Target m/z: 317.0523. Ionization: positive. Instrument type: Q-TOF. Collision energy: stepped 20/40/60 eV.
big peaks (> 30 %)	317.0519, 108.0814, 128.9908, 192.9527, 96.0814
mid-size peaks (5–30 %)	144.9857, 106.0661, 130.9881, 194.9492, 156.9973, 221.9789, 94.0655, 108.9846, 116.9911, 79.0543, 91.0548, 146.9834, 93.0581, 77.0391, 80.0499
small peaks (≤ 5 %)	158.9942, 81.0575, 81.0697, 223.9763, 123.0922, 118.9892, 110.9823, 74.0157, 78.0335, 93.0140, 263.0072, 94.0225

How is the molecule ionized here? [M+H]+
Formula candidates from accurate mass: C13H14ClFN2O2S (+0.5 ppm), C12H16Cl2F2O3 (+1.8 ppm), C12H13ClN2O6 (-3.8 ppm), C11H13FN4O2S2 (-4.3 ppm); 80 CHNOPSFCl formulas within 10 ppm
What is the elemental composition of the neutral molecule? C13H14ClFN2O2S
Give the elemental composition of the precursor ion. C13H15ClFN2O2S+
Label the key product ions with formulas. 221.9789 C7H6ClFNO2S+; 192.9527 C6H3ClFO2S+; 128.9908 C6H3ClF+; 96.0814 C6H10N+; 94.0655 C6H8N+
Substructure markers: 77.0391 = phenyl
Which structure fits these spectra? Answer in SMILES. N#CCCN(CC1CC1)S(=O)(=O)c1ccc(F)cc1Cl
